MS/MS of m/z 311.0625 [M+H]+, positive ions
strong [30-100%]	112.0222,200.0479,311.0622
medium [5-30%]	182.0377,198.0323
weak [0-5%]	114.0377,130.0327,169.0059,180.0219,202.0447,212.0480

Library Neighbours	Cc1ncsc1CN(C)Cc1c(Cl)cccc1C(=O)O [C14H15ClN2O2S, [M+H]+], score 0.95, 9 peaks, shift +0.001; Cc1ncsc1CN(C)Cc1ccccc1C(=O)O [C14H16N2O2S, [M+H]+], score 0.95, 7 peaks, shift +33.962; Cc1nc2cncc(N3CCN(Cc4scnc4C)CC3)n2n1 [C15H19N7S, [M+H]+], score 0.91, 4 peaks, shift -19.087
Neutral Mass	310.0543
Formula	C14H15ClN2O2S
Fragments	200.0479 C9H11ClNO2+, 198.0323 C9H9ClNO2+, 182.0377 C9H9ClNO+, 180.0219 C9H7ClNO+, 112.0222 C5H6NS+
Groups	carboxylic acid; tertiary amine; benzene ring; thiazole; aryl chloride
Smiles	Cc1ncc(CN(C)Cc2c(Cl)cccc2C(=O)O)s1
Instrument	Bruker timsTOF Pro 2
Collision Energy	20 eV
Ccs	164.9
